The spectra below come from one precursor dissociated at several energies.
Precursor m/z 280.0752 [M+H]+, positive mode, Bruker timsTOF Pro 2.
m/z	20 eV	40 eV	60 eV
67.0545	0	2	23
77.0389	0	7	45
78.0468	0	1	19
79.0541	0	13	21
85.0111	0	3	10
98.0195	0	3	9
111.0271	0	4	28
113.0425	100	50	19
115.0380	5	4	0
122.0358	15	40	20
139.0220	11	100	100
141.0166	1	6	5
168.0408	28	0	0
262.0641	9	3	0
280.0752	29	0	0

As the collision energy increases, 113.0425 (C6H9S+) gives way to 139.0220 (C7H7OS+) as the dominant ion.
Key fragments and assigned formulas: 168.0408 C6H6N3O3+, 139.0220 C7H7OS+, 122.0358 C5H4N3O+, 113.0425 C6H9S+, 111.0271 C6H7S+. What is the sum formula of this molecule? C12H13N3O3S. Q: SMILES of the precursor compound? Cc1cc(C)c(C(=O)Nc2ccn(CC(=O)O)n2)s1.
